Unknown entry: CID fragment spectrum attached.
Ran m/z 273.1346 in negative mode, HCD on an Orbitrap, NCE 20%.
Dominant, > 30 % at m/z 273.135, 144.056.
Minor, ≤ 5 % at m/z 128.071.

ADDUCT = [M-H]-
FORMULA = C14H18N4O2
RDBE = 8
GROUPS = amide, alcohol, pyridine, pyrazole
SMILES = CC(C)C(CO)NC(=O)c1cc(-c2ccncc2)n[nH]1
